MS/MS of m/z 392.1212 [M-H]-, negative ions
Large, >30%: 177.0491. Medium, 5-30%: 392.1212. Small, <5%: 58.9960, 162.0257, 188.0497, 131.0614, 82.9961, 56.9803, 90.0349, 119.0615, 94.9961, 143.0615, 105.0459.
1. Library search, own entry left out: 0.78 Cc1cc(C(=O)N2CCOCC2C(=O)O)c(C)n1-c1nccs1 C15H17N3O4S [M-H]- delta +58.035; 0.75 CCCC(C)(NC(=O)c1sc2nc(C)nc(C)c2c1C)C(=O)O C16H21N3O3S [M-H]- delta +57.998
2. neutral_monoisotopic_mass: 393.1293
3. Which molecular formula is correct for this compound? C17H23N5O2S2
4. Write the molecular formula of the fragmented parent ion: C17H22N5O2S2-
5. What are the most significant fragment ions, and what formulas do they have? 177.0491 C9H9N2S-; 162.0257 C8H6N2S-
6. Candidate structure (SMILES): Cc1nn(CCNS(=O)(=O)c2c(C)nn(C)c2C)c(C)c1-c1ccsc1
7. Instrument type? Orbitrap ID-X, MSn scans merged into one pseudo-MS2
8. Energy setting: stepped or merged NCE 20/40/45/60
